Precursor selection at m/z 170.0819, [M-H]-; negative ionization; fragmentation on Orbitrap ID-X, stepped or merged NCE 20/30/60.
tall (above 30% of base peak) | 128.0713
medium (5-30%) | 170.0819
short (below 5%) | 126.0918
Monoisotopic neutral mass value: 171.0895
Neutral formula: C8H13NO3
Major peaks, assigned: 128.0713 C6H10NO2-
Report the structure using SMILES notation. CC(=O)N1CCCCC1C(=O)O
Can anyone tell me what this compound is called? 1-acetylpiperidine-2-carboxylic acid
